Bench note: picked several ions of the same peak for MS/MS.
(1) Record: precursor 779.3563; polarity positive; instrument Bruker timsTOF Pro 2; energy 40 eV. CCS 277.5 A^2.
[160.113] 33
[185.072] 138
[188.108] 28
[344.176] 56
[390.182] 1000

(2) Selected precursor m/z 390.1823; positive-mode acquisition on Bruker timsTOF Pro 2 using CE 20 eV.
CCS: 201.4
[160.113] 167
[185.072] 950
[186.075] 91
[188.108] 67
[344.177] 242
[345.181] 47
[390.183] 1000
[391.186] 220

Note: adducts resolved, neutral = 389.1745 from 779.3563 as [2M+H]+, 389.1750 from 390.1823 as [M+H]+.
Formula	C23H23N3O3
Fragments	from the [M+H]+ precursor, 344.177 C22H22N3O+, 188.108 C12H14NO+, 185.072 C11H9N2O+, 160.113 C11H14N+
Smiles	c1ccc(C)c(-n2cc(C(=O)N3CCC(C(=O)O)(c4ccccc4)CC3)cn2)c1
Name	1-[1-(2-methylphenyl)-1H-pyrazole-4-carbonyl]-4-phenylpiperidine-4-carboxylic acid
